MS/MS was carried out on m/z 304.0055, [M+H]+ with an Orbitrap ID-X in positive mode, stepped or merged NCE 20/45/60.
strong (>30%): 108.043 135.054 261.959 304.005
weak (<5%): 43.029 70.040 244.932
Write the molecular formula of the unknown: C8H10IN5
Fragmentation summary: 261.959 C5H5IN5+; 135.054 C5H5N5+
Observed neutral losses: C3H6 (propene) to 261.959
What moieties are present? pyrazole; pyrimidine
Inferred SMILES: CC(C)n1nc(I)c2c(N)ncnc21
